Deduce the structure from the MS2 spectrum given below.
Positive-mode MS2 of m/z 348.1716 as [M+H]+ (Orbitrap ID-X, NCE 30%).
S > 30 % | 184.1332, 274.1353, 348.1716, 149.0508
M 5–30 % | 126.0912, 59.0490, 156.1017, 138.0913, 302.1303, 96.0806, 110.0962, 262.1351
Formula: C18H22FN3O3
Smiles: n1c(-c2ccccc2F)noc1CC1CCCN(C(=O)COCC)C1
